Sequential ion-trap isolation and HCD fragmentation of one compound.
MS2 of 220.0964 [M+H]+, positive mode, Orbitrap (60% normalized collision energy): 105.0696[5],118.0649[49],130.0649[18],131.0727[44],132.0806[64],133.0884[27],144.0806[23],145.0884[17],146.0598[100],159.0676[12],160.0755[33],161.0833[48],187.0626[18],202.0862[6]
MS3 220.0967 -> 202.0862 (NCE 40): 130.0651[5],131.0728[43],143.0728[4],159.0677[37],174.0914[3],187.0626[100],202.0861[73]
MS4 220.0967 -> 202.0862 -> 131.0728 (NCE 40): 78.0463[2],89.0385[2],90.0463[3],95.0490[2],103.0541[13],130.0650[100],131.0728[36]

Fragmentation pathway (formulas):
C12H14NO3+ -(H2O)-> C12H12NO2+ -(C3H3O2)-> C9H9N+
Q: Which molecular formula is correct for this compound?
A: C12H13NO3
Q: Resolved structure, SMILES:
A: COc1ccc2c(c1)c(C(=O)O)c(C)n2C
